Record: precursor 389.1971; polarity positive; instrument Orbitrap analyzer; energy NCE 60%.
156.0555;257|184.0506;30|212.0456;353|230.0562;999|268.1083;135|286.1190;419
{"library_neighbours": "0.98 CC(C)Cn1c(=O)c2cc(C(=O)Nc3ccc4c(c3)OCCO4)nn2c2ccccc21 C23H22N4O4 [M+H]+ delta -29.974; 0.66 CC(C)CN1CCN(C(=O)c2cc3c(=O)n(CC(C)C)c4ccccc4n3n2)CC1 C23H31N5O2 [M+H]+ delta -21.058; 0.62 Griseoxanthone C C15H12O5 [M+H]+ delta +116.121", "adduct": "[M+H]+", "formula": "C23H24N4O2", "fragments": "268.1083 C15H14N3O2+; 212.0456 C11H6N3O2+; 156.0555 C9H6N3+", "rdbe": "14", "smiles": "n12nc(C(=O)N(CC)c3ccccc3)cc1c(=O)n(CC(C)C)c1ccccc12", "name": "N-ETHYL-5-(2-METHYLPROPYL)-4-OXO-N-PHENYL-4H,5H-PYRAZOLO[1,5-A]QUINOXALINE-2-CARBOXAMIDE"}
